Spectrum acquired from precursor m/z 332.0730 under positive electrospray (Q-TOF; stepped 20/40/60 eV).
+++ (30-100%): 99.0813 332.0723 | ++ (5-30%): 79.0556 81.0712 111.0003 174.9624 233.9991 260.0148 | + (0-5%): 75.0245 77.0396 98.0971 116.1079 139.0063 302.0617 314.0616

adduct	[M+H]+
neutral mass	331.0645
fragments	233.9991 C8H9ClNO3S+; 111.0003 C6H4Cl+; 99.0813 C6H11O+
formula	C14H18ClNO4S
rdbe	6
groups	amide, benzene ring, aryl chloride
smiles	CC(NC(=O)CS(=O)(=O)c1ccc(Cl)cc1)C1CCCO1
